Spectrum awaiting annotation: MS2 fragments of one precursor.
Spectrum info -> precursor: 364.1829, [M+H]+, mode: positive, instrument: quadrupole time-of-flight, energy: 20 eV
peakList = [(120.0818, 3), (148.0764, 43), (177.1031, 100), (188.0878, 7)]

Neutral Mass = 363.1747
Precursor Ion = C22H23FN3O+
Fragments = 188.0878 C12H11FN+; 177.1031 C10H13N2O+; 148.0764 C9H10NO+
Formula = C22H22FN3O
Rdbe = 13
Groups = amide, tertiary amine, benzene ring, indole, aryl fluoride
Smiles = CNC(=O)c1ccc(CN2CC=C(c3c[nH]c4cc(F)ccc34)CC2)cc1
